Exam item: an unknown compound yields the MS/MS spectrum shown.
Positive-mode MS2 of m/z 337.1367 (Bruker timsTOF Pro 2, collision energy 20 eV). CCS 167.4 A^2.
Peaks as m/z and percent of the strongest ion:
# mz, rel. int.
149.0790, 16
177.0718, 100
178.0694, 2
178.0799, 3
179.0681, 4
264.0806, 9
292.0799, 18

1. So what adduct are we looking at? [M+H]+
2. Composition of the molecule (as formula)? C17H21FN2O2S
3. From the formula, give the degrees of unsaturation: 8
4. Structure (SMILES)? CN(C)C(=O)C1CSCN1C(=O)C1(Cc2ccccc2F)CC1
5. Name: 3-{1-[(2-fluorophenyl)methyl]cyclopropanecarbonyl}-N,N-dimethyl-1,3-thiazolidine-4-carboxamide
